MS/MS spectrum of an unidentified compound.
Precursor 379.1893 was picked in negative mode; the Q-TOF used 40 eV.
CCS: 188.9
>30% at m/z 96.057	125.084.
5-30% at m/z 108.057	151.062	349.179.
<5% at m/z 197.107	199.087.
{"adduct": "[M-H]-", "formula": "C20H24N6O2", "smiles": "Cc1nc(CCNC(=O)C2CCOC2c2ccnn2-c2ccccc2C)n[nH]1"}
